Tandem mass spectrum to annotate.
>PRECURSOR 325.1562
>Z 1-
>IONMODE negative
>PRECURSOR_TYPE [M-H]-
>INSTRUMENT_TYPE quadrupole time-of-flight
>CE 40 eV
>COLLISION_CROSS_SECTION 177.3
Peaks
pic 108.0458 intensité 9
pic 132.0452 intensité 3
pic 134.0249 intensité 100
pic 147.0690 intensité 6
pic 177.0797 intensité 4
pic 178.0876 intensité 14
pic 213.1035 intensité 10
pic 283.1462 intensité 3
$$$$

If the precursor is [M-H]-, then M = 325.1562 + 1.0073 = 326.1635 Da.
Within 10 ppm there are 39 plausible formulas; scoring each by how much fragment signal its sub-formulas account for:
C19H22N2O3 +1.3 ppm, 100%
C16H23FN2O4 -2.2 ppm, 94%
C13H23N6O2P +4.5 ppm, 100%
C12H19FN8O2 +6.1 ppm, 100%
Equal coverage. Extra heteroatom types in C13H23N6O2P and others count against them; C19H22N2O3 stands (+1.3 ppm, RDBE 10).
Major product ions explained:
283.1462 C17H19N2O2-, loss of ketene (C2H2O)
213.1035 C13H13N2O-, loss of C6H8O2
178.0876 C10H12NO2-, loss of C9H9NO
177.0797 C10H11NO2-, loss of C9H10NO
147.0690 C9H9NO-, loss of C10H12NO2
134.0249 C7H4NO2-, loss of C12H17NO
108.0458 C6H6NO-, loss of C13H15NO2
Substructure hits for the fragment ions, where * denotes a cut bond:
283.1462 *Nc1cccc(COc2cccc(NC(=O)C(C)C)c2)c1
213.1035 *Nc1cccc(COc2cccc(N*)c2)c1
178.0876 *Oc1cccc(NC(=O)C(C)C)c1
177.0797 *Oc1cccc(NC(=O)C(C)C)c1
With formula C19H22N2O3, the structure that explains the spectrum is CC(=O)Nc1cccc(COc2cccc(NC(=O)C(C)C)c2)c1.
